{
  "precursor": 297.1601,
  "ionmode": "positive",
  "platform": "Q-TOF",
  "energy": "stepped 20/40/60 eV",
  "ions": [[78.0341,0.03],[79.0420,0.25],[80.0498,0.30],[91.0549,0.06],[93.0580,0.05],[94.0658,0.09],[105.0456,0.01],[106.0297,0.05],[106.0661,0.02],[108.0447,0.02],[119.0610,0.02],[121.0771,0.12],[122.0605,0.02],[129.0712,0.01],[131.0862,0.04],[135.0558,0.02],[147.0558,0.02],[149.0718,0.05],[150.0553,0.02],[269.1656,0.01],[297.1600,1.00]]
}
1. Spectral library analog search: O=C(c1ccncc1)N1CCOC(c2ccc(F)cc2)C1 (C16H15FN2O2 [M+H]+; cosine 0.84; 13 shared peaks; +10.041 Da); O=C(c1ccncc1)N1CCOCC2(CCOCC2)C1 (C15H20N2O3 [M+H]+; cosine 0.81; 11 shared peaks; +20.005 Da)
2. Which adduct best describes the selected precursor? [M+H]+
3. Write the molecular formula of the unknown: C18H20N2O2
4. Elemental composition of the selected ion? C18H21N2O2+
5. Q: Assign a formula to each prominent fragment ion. 149.0718 C8H9N2O+, 121.0771 C7H9N2+, 106.0297 C6H4NO+, 94.0658 C6H8N+, 93.0580 C6H7N+, 91.0549 C7H7+, 80.0498 C5H6N+, 79.0420 C5H5N+
6. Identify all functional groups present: amide; benzene ring; pyridine; morpholine
7. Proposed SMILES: O=C(c1ccncc1)N1CCOC(CCc2ccccc2)C1
